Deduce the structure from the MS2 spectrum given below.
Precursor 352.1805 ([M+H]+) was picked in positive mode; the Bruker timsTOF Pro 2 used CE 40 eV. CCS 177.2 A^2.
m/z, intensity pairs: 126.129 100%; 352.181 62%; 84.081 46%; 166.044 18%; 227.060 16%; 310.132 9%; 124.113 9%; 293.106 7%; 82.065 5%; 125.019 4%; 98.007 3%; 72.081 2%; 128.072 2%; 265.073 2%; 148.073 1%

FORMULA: C16H25N5O2S
SMILES: Cc1nsc(N2CC3OC(=O)N(C4CCN(C(C)C)CC4)C3C2)n1
